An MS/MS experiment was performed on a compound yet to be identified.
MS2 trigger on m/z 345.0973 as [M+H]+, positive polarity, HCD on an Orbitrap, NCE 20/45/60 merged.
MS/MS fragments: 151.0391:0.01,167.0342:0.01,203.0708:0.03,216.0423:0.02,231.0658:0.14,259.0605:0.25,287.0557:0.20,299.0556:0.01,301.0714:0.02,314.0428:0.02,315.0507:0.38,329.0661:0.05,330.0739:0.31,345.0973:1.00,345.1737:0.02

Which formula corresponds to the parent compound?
C18H16O7
SMILES:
COc1cc(O)c2c(=O)c(OC)c(-c3ccc(O)c(OC)c3)oc2c1
Name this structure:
Pachypodol
